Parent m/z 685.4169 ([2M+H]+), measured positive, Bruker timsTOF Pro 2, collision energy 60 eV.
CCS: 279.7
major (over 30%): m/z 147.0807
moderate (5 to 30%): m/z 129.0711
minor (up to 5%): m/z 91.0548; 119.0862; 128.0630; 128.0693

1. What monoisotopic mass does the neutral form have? 342.2056
2. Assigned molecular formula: C19H26N4O2
3. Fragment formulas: 147.0807 C10H11O+; 129.0711 C10H9+; 119.0862 C9H11+
4. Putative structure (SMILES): C(CC)c1ccccc1C(=O)N1CCC(c2n[nH]c(=O)n2CC)CC1
